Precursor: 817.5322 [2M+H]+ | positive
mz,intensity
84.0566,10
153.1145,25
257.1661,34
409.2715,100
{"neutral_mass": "408.2638", "formula": "C23H32N6O", "fragments": "409.2715 C23H33N6O+; 257.1661 C16H21N2O+; 153.1145 C7H13N4+; 84.0566 C3H6N3+", "rdbe": "11", "smiles": "Cn1cnnc1C1CCCN1C(=O)NC1CCC2CN(Cc3ccccc3)CC2C1", "instrument": "Bruker timsTOF Pro 2", "collision_energy": "stepped 20/40/60 eV", "ccs": "265.5"}
